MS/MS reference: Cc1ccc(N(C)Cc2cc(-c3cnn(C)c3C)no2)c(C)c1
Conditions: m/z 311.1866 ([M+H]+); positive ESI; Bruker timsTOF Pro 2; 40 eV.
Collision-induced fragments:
105.070 26
118.066 22
118.078 35
120.081 450
132.081 95
133.089 106
134.097 203
135.105 999
148.113 823
CCS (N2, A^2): 181.5
